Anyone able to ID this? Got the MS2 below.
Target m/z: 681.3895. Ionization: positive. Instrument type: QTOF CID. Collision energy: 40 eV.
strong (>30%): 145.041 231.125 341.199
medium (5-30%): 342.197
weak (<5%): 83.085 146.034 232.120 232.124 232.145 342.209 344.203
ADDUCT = [2M+H]+
NEUTRAL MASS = 340.1899
FORMULA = C19H24N4O2
GROUPS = amide, benzene ring, piperazine, imidazole
NAME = 5-(4-cyclohexanecarbonylpiperazine-1-carbonyl)-1H-1,3-benzodiazole
SMILES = O=C(c1ccc2[nH]cnc2c1)N1CCN(C(=O)C2CCCCC2)CC1
